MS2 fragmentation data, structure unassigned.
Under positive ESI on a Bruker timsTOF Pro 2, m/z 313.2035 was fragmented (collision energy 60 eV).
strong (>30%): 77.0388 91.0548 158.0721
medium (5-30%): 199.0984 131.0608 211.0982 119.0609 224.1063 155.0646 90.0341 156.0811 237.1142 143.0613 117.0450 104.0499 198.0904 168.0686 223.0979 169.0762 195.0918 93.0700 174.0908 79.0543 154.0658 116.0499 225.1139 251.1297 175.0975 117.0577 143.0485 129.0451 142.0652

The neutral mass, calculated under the [M+H]+ assumption, is 313.2035 - 1.0073 = 312.1962 Da.
A 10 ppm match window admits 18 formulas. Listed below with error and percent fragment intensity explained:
C18H24N4O +3.9 ppm, 92%
C17H28O5 +8.2 ppm, 52%
C11H21FN10 +8.8 ppm, 75%
Since C18H24N4O explains more fragment intensity than any rival, it was chosen (+3.9 ppm, RDBE 9).
Fragment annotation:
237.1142 C14H13N4+, loss of C4H12O
211.0982 C12H11N4+, loss of C6H14O
199.0984 C11H11N4+, loss of C7H14O
158.0721 C9H8N3+, loss of C9H17NO
156.0811 C11H10N+, loss of C7H15N3O
143.0613 C9H7N2+, loss of C9H18N2O
91.0548 C7H7+, loss of C11H18N4O
90.0341 C6H4N+, loss of C12H21N3O
77.0388 C6H5+, loss of C12H20N4O; phenyl
Here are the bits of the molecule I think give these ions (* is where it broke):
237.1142 *C(Nc1cccc(-c2ncn(C)n2)c1)C1(*)CCC1
199.0984 *CC(*)Nc1cccc(-c2ncn(C)n2)c1
158.0721 *c1cccc(-c2ncn(C)n2)c1
91.0548 *C1CC(*)C12CCC2
Record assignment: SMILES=CCOC1CC(Nc2cccc(-c3ncn(C)n3)c2)C12CCC2; formula=C18H24N4O
